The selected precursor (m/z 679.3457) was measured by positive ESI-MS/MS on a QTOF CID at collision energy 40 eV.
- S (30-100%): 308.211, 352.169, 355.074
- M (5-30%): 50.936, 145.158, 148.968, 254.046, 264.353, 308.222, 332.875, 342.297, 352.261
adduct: [2M+Na]+
formula: C19H24N2O3
precursor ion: C38H48N4NaO6+
smiles: COC(=O)CC(C)C(=O)N1CCCCC1c1cc2ccccc2[nH]1
